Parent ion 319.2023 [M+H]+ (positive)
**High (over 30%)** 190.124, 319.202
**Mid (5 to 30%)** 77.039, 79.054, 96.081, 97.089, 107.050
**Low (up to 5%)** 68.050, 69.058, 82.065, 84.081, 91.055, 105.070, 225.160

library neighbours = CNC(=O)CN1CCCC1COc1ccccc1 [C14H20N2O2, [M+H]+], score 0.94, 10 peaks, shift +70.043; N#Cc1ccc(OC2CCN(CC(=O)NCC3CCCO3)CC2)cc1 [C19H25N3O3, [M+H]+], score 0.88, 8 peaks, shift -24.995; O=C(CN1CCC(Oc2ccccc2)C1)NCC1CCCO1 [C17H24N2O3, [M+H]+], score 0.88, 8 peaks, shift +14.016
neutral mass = 318.1943
formula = C18H26N2O3
fragments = 190.124 C12H16NO+, 107.050 C7H7O+, 97.089 C6H11N+, 96.081 C6H10N+, 84.081 C5H10N+, 79.054 C6H7+, 77.039 C6H5+
smiles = O=C(CN1CCCC1COc1ccccc1)NCC1CCCO1
instrument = Bruker timsTOF Pro 2
collision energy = 20/40/60 eV combined
ccs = 181.2
